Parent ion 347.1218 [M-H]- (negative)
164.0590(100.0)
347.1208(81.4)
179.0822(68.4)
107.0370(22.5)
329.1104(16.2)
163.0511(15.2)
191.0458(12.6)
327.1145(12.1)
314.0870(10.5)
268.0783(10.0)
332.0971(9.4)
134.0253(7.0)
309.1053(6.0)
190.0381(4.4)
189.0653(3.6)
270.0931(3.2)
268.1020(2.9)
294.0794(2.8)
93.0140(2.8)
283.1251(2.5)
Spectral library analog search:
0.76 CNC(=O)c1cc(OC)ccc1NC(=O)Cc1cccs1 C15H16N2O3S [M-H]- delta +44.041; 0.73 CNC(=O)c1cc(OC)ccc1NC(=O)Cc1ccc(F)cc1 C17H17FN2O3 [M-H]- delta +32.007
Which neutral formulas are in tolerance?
C18H18F2N2O3 (+1.5 ppm), C16H20F4N2S (+2.1 ppm), C15H25ClF4S (-3.1 ppm); 84 CHNOPSFCl formulas within 10 ppm
What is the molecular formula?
C18H18F2N2O3
Q: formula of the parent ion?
C18H17F2N2O3-
Proposed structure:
CNC(=O)c1cc(OC)ccc1NC(=O)CCc1cc(F)ccc1F
Which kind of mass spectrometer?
Bruker timsTOF Pro 2
CE:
20/40/60 eV combined
CCS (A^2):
192.0
